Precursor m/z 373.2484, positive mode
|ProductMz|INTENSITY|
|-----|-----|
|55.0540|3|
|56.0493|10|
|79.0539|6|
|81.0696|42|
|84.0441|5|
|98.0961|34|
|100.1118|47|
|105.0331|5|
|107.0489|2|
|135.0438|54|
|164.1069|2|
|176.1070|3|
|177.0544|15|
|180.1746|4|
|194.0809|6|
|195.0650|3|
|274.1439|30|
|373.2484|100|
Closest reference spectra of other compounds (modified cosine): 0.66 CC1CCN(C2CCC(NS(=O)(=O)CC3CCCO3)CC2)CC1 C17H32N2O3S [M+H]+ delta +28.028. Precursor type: [M+H]+. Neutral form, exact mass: 372.2413. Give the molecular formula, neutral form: C22H32N2O3. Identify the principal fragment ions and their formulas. 135.0438 C8H7O2+, 100.1118 C6H14N+, 81.0696 C6H9+. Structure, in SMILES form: C1CC(C)CCN1C1CCC(NC(=O)CC2COc3ccccc3O2)CC1. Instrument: Orbitrap ID-X. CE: NCE 20/45/60 merged.
